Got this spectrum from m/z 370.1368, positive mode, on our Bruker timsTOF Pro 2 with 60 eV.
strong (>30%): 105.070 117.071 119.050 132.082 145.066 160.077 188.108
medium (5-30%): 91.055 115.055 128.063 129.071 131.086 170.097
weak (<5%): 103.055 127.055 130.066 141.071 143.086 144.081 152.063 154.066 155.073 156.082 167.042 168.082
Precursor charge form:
[M+H]+
Neutral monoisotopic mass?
369.1289
Formula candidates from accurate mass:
C20H17F2N3O2 (+1.7 ppm), C18H22F2NO3P (-2.7 ppm), C13H28N3O3PS2 (-3.9 ppm), C20H20FN3OS (-4.3 ppm), C10H21FN7O5P (-8.3 ppm); 96 CHNOPSFCl formulas within 10 ppm
Write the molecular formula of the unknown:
C20H17F2N3O2
Fragment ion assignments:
170.097 C12H12N+; 91.055 C7H7+
What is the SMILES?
Fc1ccc(-c2noc(CN3CCC4(C3)OCc3ccccc34)n2)cc1F
